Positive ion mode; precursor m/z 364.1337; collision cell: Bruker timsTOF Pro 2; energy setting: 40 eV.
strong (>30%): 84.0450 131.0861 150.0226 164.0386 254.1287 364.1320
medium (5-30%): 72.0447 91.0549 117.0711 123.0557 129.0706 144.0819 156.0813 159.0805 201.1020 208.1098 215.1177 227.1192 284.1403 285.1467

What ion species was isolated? [M+H]+. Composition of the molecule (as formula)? C17H21N3O4S. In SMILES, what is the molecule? CS(=O)(=O)N1CCOC(c2nnc(C3(Cc4ccccc4)CC3)o2)C1. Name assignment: 2-[5-(1-benzylcyclopropyl)-1,3,4-oxadiazol-2-yl]-4-methanesulfonylmorpholine.
